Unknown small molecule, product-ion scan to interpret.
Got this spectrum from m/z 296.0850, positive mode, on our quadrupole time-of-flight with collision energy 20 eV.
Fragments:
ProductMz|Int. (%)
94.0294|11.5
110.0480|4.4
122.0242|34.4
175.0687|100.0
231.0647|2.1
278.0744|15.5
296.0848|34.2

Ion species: [M+H]+
Calculate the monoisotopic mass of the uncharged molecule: 295.0768
Which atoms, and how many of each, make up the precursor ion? C13H12F2N3O3+
Label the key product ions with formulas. 278.0744 C13H10F2N3O2+, 175.0687 C7H9F2N2O+, 110.0480 C5H6N2O+
Suggest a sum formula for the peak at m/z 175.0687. C7H9F2N2O+
What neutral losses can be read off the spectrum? H2O (water) to 278.0744
What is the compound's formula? C13H11F2N3O3
Calculate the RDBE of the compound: 9
Identify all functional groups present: amide, pyridine
Proposed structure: O=C(Nc1cccnc1OCC(F)F)c1ncccc1O
